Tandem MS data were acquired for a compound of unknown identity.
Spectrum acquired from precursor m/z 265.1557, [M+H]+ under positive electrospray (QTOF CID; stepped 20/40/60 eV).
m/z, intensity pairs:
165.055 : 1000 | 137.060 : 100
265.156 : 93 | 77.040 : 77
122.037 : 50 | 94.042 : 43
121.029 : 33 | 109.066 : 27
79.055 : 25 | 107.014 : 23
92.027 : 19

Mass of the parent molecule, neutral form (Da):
264.1474
Composition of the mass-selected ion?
C14H21N2O3+
Annotated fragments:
165.055 C9H9O3+; 137.060 C8H9O2+; 122.037 C7H6O2+; 94.042 C6H6O+; 77.040 C6H5+
Deduce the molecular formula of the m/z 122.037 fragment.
C7H6O2+
Going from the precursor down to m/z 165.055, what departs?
C5H12N2
Characteristic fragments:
77.040 = phenyl
Based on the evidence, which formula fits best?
C14H20N2O3
Anyone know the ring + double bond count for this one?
6
Functional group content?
amide; methoxy; primary amine; benzene ring; pyrrolidine
Compound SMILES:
COc1ccc(C(=O)N2CCC(CN)C2)cc1OC
